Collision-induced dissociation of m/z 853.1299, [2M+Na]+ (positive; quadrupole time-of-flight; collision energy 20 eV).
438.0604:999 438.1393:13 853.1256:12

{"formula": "C18H16F3NO5S"}
